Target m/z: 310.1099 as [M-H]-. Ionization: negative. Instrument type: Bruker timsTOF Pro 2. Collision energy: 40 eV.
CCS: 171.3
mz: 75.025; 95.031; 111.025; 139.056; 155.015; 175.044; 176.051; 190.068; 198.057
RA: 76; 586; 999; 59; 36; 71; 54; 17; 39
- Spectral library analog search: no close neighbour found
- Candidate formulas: C15H18FNO5 (+0.9 ppm), C16H22FNS2 (-1.9 ppm), C14H19FN3O2P (-8.7 ppm); 39 CHNOPSFCl formulas within 10 ppm
- Formula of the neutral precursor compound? C15H18FNO5
- Major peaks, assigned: 198.057 C9H9FNO3-; 176.051 C10H7FNO-; 175.044 C10H6FNO-; 111.025 C6H4FO-; 95.031 C6H4F-
- From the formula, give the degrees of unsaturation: 7
- Resolved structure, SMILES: CCOc1c(F)cccc1C(=O)N1CCOC(CC(=O)O)C1
